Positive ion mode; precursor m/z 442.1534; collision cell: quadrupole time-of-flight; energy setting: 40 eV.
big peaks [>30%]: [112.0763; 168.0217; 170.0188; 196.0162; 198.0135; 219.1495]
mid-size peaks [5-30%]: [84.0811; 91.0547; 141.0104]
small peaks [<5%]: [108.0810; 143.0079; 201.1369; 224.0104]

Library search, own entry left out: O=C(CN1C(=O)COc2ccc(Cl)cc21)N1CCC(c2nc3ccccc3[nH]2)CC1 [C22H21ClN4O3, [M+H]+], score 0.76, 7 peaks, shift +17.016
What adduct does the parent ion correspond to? [M+H]+
Neutral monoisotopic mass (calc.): 441.1455
Molecular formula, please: C23H24ClN3O4
Fragment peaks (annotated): 196.0162 C9H7ClNO2+, 168.0217 C8H7ClNO+, 112.0763 C6H10NO+
Lost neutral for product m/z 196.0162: C14H18N2O2
Which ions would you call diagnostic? 91.0547 = benzyl/tropylium; 84.0811 = tetrahydropyridinium (piperidine type)
Compound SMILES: O=C(NCc1ccccc1)C1CCN(C(=O)CN2C(=O)COc3ccc(Cl)cc32)CC1
Known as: N-benzyl-1-[2-(6-chloro-3-oxo-3,4-dihydro-2H-1,4-benzoxazin-4-yl)acetyl]piperidine-4-carboxamide
